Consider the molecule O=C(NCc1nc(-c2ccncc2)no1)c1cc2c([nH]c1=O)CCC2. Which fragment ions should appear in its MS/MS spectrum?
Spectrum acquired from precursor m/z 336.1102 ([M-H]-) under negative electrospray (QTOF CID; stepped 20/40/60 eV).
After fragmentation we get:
**major** 134.062, 159.057, 189.067, 214.063, 232.073, 336.110
**moderate** 132.045, 133.077, 177.066, 178.049, 188.082
**minor** 118.040, 146.062, 157.055, 177.069
